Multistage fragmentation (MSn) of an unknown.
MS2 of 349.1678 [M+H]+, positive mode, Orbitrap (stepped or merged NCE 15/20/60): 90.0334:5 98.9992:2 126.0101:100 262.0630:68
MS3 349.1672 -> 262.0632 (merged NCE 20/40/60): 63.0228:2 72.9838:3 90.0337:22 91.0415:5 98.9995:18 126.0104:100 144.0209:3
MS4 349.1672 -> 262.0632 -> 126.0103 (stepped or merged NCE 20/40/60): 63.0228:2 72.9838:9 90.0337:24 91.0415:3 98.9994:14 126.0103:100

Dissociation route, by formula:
C19H26ClN2O2+ -(C5H13N)-> C14H13ClNO2+ -(C8H8O2)-> C6H5ClN+
1. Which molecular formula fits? C19H25ClN2O2
2. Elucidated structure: CCCCCNCc1ccc(OCc2ccc(Cl)nc2)c(OC)c1
